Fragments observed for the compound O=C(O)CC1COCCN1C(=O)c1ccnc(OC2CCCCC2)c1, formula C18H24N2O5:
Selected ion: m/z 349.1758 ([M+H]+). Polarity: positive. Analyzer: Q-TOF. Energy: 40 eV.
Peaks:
pic 86.0601 / 7 (C4H8NO+)
pic 94.0291 / 12 (C5H4NO+)
pic 122.0242 / 94 (C6H4NO2+)
pic 140.0345 / 11 (C6H6NO3+)
pic 165.0662 / 11 (C8H9N2O2+)
pic 189.0662 / 26 (C10H9N2O2+)
pic 207.0769 / 100 (C10H11N2O3+)
pic 267.0980 / 7 (C12H15N2O5+)
